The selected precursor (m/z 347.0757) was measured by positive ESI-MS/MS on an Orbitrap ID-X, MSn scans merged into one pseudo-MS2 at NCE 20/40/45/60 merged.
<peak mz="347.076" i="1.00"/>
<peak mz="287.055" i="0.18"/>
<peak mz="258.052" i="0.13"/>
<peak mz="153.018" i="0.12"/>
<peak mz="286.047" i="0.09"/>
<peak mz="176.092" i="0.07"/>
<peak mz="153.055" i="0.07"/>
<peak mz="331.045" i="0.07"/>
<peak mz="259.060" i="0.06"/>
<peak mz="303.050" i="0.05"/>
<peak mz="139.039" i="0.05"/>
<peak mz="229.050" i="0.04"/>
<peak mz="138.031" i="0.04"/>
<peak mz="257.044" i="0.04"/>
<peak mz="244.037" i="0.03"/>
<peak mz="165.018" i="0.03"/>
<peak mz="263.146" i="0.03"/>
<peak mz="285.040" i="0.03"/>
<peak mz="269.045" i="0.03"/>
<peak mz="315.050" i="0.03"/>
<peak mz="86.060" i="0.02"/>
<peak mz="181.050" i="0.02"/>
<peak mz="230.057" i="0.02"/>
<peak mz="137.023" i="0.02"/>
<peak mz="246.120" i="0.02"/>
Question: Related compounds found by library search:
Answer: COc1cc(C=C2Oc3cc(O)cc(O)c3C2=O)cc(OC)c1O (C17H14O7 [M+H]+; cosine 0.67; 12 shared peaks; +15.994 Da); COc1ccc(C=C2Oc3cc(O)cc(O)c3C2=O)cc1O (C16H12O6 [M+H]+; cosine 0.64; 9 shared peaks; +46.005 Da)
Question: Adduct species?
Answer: [M+H]+
Question: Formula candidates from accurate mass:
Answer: C17H14O8 (-1.3 ppm), C16H17F3OS2 (+3.3 ppm), C10H11F5N4O4 (-4.7 ppm); 61 CHNOPSFCl formulas within 5 ppm
Question: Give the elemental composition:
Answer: C17H14O8
Question: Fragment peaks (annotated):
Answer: 287.055 C15H11O6+; 258.052 C14H10O5+; 153.018 C7H5O4+
Question: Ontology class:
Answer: Phenylpropanoids and polyketides / Flavonoids
Question: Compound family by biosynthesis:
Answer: Shikimates and Phenylpropanoids > Flavonoids > Flavonols
Question: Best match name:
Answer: Syringetin
Question: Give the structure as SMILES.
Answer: COc1cc(-c2oc3cc(O)cc(O)c3c(=O)c2O)cc(OC)c1O
Question: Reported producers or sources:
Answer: Pinus halepensis, Pinus brutia
